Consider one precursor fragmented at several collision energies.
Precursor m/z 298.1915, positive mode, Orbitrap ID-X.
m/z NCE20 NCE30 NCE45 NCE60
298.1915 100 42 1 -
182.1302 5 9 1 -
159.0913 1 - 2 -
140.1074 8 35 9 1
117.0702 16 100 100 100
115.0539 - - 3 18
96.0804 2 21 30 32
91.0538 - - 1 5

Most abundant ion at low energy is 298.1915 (C18H24N3O+); at high energy it is 117.0702 (C9H9+).
adduct	[M+H]+
fragments	117.0702 C9H9+, 115.0539 C9H7+, 96.0804 C6H10N+
formula	C18H23N3O
smiles	c1ccc2c(c1)CCC2c1noc(CCC2CCCNC2)n1
